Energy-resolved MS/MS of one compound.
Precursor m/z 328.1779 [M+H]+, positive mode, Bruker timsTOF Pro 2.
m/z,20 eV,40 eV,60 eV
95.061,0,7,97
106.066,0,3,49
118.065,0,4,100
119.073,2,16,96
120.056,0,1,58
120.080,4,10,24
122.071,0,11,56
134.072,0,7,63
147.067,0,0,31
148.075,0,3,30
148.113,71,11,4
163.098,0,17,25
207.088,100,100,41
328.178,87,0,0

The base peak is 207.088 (C9H11N4O2+) when the collision energy is low and 118.065 (C8H8N+) when it is high.
{"fragments": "207.088 C9H11N4O2+, 163.098 C8H11N4+, 148.113 C10H14N+, 147.067 C7H7N4+, 120.080 C8H10N+, 119.073 C8H9N+, 118.065 C8H8N+, 106.066 C7H8N+", "formula": "C17H21N5O2", "smiles": "c1(CC)ccccc1NCCn1cnc2c1c(=O)n(C)c(=O)n2C"}
